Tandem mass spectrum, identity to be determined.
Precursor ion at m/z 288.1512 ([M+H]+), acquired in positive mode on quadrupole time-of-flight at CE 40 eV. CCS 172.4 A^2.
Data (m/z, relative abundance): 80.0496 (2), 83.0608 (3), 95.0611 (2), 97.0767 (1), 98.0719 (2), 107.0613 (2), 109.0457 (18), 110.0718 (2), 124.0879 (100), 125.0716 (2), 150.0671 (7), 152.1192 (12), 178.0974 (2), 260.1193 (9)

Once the [M+H]+ adduct is accounted for, M = 288.1512 - 1.0073 = 287.1439 Da.
Elemental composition C16H18FN3O (+1.9 ppm, RDBE 9), picked from 17 formulas within 10 ppm.
Diagnostic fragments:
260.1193 C14H15FN3O+, loss of ethylene (C2H4)
150.0671 C7H8N3O+, loss of C9H11F
109.0457 C7H6F+, loss of C9H13N3O; fluorobenzyl
Substructure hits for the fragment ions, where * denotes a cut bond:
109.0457 *Cc1cccc(F)c1
Our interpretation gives N-(3-cyclobutyl-1-methyl-1H-pyrazol-5-yl)-2-(3-fluorophenyl)acetamide (C16H18FN3O): Cn1nc(C2CCC2)cc1NC(=O)Cc1cccc(F)c1
